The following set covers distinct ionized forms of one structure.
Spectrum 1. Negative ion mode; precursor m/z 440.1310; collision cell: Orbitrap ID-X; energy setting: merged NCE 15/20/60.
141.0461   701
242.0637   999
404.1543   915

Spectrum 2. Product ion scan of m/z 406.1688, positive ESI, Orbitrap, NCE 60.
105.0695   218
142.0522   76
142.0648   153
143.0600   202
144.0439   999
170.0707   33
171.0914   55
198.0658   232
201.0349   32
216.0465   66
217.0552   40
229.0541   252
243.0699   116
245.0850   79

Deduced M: 405.1616 from 440.1310 as [M+Cl]-, 405.1615 from 406.1688 as [M+H]+.
Q: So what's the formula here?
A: C22H23N5OS
Q: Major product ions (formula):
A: from the [M+H]+ precursor, 245.0850 C12H13N4S+; 243.0699 C12H11N4S+; 229.0541 C11H9N4S+; 142.0648 C10H8N+; 105.0695 C8H9+
Q: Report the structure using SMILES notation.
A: CCn1c(SCC(=O)NCCc2ccccc2)nnc1-c1c[nH]c2ccccc12
